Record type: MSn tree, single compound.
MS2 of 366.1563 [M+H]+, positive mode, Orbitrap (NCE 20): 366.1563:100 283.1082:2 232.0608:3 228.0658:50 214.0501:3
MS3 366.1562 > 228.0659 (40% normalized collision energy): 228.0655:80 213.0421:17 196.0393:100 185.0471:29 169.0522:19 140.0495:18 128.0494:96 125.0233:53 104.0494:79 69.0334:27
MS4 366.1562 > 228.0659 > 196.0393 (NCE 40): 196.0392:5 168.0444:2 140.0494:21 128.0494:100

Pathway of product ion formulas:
C19H20N5O3+ -(C6H10N4)-> C13H10NO3+ -(CH4O)-> C12H6NO2+
1. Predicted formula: C19H19N5O3
2. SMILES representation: COc1cc(=O)n(-c2ccccc2)cc1C(=O)N1CCC(n2nccn2)C1
